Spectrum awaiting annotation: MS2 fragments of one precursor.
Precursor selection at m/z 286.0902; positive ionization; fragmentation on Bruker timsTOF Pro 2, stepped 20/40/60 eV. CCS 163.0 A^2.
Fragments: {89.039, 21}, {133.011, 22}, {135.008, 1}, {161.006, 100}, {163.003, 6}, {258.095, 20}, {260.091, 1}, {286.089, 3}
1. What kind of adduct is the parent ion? [M+H-NH3]+
2. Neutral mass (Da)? 302.1089
3. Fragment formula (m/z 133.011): C8H5S+
4. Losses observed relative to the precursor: CO (carbon monoxide) to 258.095
5. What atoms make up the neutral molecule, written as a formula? C16H18N2O2S
6. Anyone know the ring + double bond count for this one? 9
7. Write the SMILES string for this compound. CN(C(=O)c1csc2ccccc12)C1(C(N)=O)CCCC1
